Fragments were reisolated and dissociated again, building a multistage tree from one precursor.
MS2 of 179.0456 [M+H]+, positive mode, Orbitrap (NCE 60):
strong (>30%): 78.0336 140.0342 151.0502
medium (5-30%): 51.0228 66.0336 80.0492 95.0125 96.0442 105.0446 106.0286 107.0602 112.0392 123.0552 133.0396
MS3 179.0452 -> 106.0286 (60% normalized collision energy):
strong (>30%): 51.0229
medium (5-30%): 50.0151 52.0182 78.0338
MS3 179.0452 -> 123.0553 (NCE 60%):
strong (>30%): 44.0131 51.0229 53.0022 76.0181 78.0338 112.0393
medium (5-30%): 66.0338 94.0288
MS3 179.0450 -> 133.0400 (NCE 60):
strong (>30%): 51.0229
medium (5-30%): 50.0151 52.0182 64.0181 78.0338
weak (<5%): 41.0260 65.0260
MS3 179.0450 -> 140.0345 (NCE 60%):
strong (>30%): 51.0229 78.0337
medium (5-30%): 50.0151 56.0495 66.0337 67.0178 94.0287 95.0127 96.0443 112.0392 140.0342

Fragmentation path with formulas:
C8H7N2O3+ -(C2O2)-> C6H7N2O+
C8H7N2O3+ -(CH2O2)-> C7H5N2O+
C8H7N2O3+ -(C2HN)-> C6H6NO3+
{"formula": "C8H6N2O3", "smiles": "O=C(O)c1ccc2nc(O)cn2c1"}
